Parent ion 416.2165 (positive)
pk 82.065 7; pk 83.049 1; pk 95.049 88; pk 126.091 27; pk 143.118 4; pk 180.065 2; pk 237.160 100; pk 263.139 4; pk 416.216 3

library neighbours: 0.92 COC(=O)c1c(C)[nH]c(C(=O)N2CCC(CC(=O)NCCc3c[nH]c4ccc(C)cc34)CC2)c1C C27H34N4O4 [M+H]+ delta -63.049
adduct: [M+H]+
neutral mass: 415.2107
formula: C22H29N3O5
fragments: 263.139 C14H19N2O3+, 237.160 C13H21N2O2+, 126.091 C7H12NO+, 95.049 C6H7O+, 82.065 C5H8N+
rdbe: 10
groups: ester; amide; methoxy; piperidine; furan
smiles: COC(=O)c1c(C)[nH]c(C(=O)N2CCC(CC(=O)NCc3ccc(C)o3)CC2)c1C
instrument: Orbitrap ID-X
collision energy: NCE 15/20/60 merged
